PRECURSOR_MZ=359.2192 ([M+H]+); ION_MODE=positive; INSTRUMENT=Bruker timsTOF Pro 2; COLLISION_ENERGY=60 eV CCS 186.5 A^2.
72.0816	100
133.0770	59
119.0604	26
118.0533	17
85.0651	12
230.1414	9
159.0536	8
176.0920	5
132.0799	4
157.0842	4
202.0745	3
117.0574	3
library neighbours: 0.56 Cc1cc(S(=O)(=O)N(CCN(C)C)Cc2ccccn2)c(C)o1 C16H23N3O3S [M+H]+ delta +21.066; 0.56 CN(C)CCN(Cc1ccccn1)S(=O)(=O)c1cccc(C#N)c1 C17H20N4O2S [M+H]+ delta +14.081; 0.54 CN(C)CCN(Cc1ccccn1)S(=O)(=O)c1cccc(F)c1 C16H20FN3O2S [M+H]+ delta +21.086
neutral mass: 358.2117
candidate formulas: C18H26N6O2 (+0.6 ppm), C14H31FN2O7 (+1.1 ppm), C17H30N2O6 (+4.3 ppm), C12H31ClN6O4 (+6.7 ppm); 40 CHNOPSFCl formulas within 10 ppm
formula: C18H26N6O2
diagnostic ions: 72.0816 = valine immonium
smiles: CC(C)CC(=O)NC(C(=O)Nc1cccc(-c2nnnn2C)c1)C(C)C
